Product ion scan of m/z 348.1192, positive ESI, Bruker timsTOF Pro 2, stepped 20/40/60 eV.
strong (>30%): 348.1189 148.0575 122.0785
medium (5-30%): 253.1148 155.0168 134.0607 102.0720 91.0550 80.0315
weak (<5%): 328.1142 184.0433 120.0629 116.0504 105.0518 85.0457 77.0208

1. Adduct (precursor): [M+H]+
2. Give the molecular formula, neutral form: C14H19F2N3O3S
3. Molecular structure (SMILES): CNS(=O)(=O)c1cccc(CNC(=O)N2CCCC2C(F)F)c1
4. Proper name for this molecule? (2S)-2-(difluoromethyl)-N-{[3-(methylsulfamoyl)phenyl]methyl}pyrrolidine-1-carboxamide
